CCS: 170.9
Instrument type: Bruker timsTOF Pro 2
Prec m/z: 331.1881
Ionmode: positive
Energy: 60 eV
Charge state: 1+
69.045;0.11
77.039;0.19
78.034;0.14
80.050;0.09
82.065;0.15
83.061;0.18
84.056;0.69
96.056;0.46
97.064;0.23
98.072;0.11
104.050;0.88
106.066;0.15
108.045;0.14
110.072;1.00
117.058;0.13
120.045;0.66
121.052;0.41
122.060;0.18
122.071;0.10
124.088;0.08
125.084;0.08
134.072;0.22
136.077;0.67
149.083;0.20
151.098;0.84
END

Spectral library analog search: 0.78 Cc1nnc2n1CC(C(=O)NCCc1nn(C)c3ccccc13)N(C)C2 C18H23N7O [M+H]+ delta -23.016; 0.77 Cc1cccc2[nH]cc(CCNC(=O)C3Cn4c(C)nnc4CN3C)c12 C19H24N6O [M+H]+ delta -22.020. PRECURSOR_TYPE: [M+H]+. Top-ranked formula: C16H22N6O2. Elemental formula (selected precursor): C16H23N6O2+. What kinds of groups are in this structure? amide; methoxy; tertiary amine; pyridine. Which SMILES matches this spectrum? COc1ncccc1CCNC(=O)C1Cn2c(C)nnc2CN1C.
